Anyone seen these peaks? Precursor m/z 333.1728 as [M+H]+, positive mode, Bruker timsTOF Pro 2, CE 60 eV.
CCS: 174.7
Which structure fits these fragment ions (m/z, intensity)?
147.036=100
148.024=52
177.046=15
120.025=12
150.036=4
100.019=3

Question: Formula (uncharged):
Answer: C17H21FN4O2
Question: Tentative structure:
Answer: CN(C)C(CNC(=O)Cn1cnc2ccc(F)cc2c1=O)C1CC1
